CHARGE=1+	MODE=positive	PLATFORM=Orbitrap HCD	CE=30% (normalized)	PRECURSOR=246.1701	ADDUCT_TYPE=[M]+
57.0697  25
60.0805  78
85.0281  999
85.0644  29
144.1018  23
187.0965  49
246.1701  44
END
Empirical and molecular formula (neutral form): C12H24NO4+. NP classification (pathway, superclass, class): Fatty acids; Fatty esters. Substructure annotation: carboxylic acid; ester; quaternary ammonium. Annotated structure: CC(C)CC(=O)OC(CC(=O)O)C[N+](C)(C)C. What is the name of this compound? isovaleryl-l-carnitine. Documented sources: Panax ginseng.
